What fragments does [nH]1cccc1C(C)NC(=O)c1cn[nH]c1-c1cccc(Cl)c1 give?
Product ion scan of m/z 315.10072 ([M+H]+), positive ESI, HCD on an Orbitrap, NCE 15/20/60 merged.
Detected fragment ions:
[67.05414 5]
[93.05729 3] C6H7N+
[94.06499 100] C6H8N+
[95.04910 3]
[150.01057 3]
[178.00558 8]
[205.01636 31] C10H6ClN2O+
[222.04297 7] C10H9ClN3O+
[248.05859 6] C12H11ClN3O+
